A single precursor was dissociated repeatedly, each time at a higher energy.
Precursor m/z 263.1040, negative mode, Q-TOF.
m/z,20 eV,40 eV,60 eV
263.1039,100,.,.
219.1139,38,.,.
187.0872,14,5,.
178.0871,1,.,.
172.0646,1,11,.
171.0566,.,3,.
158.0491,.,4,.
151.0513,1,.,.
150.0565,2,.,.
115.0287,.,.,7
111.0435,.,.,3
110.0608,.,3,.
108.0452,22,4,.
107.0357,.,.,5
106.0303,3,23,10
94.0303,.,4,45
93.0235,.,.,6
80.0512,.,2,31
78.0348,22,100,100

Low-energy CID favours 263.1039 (C13H15N2O4-), whereas high-energy CID favours 78.0348 (C5H4N-).
ADDUCT	[M-H]-
FRAGMENTS	219.1139 C12H15N2O2-; 187.0872 C11H11N2O-; 172.0646 C10H8N2O-; 108.0452 C6H6NO-; 106.0303 C6H4NO-; 94.0303 C5H4NO-; 80.0512 C5H6N-; 78.0348 C5H4N-
FORMULA	C13H16N2O4
SMILES	COc1ncccc1C(=O)NC(C)(C(=O)O)C1CC1
NAME	2-cyclopropyl-2-[(2-methoxypyridin-3-yl)formamido]propanoic acid
